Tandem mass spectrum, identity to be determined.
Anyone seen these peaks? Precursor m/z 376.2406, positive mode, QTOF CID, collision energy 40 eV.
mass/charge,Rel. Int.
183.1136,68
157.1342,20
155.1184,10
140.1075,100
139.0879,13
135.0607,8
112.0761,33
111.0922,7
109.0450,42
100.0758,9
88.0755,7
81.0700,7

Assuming [M+H]+, subtracting the adduct gives 376.2406 - 1.0073 = 375.2333 Da for the neutral.
Of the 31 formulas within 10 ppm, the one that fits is C21H30FN3O2 (+3.0 ppm, RDBE 8).
Proposed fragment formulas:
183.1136 C9H15N2O2+, loss of C12H16FN
157.1342 C8H17N2O+, loss of C13H14FNO
140.1075 C8H14NO+, loss of C13H17FN2O
112.0761 C6H10NO+, loss of C15H21FN2O
109.0450 C7H6F+, loss of C14H25N3O2; fluorobenzyl
Fragment-to-structure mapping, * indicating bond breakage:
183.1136 *C(=O)NCC1(N2CCOCC2)CC1
157.1342 *NCC1(N2CCOCC2)CC1
140.1075 *CC1(N2CCOCC2)CC1
109.0450 *C(*)c1cccc(F)c1
The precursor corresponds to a C21H30FN3O2 species with structure O=C(NCC1(N2CCOCC2)CC1)NC(c1cccc(F)c1)C1CCCC1.
Configuration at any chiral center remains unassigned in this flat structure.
